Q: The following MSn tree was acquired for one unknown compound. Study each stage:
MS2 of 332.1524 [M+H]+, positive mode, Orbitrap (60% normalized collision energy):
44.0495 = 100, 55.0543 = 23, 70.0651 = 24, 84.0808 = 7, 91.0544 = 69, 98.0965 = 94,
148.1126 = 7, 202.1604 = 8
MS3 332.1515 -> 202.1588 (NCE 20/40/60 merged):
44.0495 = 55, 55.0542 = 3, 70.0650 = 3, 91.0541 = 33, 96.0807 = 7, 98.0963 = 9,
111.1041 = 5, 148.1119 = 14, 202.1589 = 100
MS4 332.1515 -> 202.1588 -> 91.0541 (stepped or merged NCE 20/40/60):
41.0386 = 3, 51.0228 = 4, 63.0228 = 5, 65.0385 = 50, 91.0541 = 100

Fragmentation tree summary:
C18H23ClN3O+ -(C4H3ClN2O)-> C14H20N+ -(C7H13N)-> C7H7+
formula: C18H22ClN3O
smiles: Clc1cnc(OC2CCN(CCCc3ccccc3)CC2)nc1
